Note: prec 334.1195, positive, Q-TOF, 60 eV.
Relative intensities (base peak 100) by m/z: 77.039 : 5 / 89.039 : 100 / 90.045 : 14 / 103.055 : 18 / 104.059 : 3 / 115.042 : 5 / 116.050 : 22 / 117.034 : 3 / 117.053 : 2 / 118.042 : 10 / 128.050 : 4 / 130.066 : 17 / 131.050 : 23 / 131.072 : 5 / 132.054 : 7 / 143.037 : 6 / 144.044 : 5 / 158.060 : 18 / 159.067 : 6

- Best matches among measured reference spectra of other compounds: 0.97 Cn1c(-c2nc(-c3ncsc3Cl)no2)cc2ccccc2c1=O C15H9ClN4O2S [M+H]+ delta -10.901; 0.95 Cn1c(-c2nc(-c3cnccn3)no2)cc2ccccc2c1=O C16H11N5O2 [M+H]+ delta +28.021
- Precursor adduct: [M+H]+
- Candidate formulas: C14H18F3N3OS (-0.1 ppm), C19H15N3O3 (+2.6 ppm), C7H15F4N9S (+4.5 ppm), C13H16N7O2P (+5.7 ppm), C15H21ClFNO4 (-6.3 ppm); 71 CHNOPSFCl formulas within 10 ppm
- Anyone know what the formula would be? C19H15N3O3
- Which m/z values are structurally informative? 77.039 = phenyl
- Unsaturation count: 14
- Canonical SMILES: COc1ccccc1-c1noc(-c2cc3ccccc3c(=O)n2C)n1
